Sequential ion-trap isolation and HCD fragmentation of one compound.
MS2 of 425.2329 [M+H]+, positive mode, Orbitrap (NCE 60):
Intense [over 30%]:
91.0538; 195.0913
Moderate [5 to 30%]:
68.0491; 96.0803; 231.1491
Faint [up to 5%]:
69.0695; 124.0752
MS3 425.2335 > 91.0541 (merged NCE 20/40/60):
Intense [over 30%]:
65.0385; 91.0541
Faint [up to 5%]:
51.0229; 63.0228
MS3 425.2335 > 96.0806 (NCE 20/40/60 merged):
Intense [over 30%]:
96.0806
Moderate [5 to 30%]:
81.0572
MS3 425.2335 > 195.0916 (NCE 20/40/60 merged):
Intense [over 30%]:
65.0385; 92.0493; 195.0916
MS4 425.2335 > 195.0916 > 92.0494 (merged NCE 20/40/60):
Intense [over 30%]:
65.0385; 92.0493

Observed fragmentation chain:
C27H29N4O+ -(C20H22N4O)-> C7H7+
C27H29N4O+ -(C21H19N3O)-> C6H10N+
C27H29N4O+ -(C14H18N2O)-> C13H11N2+
What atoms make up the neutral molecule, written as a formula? C27H28N4O
What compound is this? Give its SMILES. O=C(NCc1ccccc1)C(C1CCNCC1)n1c(-c2ccccc2)nc2ccccc21
